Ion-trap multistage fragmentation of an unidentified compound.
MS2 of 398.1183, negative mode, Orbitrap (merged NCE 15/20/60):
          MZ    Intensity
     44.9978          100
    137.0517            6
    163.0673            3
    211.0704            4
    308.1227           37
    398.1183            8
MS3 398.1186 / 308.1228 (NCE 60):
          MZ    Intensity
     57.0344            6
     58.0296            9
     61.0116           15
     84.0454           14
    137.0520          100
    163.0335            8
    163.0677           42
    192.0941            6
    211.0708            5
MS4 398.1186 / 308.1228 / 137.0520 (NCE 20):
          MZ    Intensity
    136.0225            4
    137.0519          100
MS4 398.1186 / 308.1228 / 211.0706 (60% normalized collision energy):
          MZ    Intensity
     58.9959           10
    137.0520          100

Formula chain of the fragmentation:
C17H21FN3O5S-, minus C2H2O4 gives C15H19FN3OS-, minus C8H13NOS gives C7H6FN2-
C17H21FN3O5S-, minus C2H2O4 gives C15H19FN3OS-, minus C5H7NO gives C10H12FN2S-
adduct: [M+HCOO]-
formula: C16H20FN3O3S
class: Thiazinanes / Thiomorpholines
smiles: CC(=O)NCC1CN(c2ccc(N3CCSCC3)c(F)c2)C(=O)O1
name: Sutezolid
